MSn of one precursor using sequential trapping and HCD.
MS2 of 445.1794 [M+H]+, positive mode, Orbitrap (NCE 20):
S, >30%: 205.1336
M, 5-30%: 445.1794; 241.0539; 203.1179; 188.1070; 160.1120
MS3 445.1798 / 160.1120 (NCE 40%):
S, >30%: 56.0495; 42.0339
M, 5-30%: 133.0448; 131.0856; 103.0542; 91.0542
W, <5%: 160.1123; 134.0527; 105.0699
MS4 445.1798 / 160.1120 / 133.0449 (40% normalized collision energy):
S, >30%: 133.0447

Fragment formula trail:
C23H27ClFN4O2+, minus C12H13ClFN3O2 gives C11H14N+
Question: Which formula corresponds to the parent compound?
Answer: C23H26ClFN4O2
Question: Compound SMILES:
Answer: NC(=O)C1(c2ccccc2)CCN(C(=O)NC2CCN(c3ccc(Cl)c(F)c3)C2)CC1
